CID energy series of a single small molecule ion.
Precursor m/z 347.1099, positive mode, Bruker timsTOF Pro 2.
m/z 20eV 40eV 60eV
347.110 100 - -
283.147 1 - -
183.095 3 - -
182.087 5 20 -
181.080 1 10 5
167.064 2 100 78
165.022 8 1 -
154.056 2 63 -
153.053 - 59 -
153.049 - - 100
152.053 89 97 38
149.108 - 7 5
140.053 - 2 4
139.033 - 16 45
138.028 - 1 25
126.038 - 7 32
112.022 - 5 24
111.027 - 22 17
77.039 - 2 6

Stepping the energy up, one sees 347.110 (C14H23N2O4S2+) lose its lead to 153.049 (C7H9N2S+).
{"adduct": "[M+H]+", "fragments": "182.087 C9H14N2S+; 167.064 C8H11N2S+; 154.056 C7H10N2S+; 153.049 C7H9N2S+; 152.053 C8H10NS+; 139.033 C6H7N2S+; 126.038 C6H8NS+; 112.022 C5H6NS+", "formula": "C14H22N2O4S2", "smiles": "COC(=O)C(C)CS(=O)(=O)N(C)C1CCCc2nc(C)sc21", "name": "methyl 2-methyl-3-[methyl(2-methyl-4,5,6,7-tetrahydro-1,3-benzothiazol-7-yl)sulfamoyl]propanoate"}
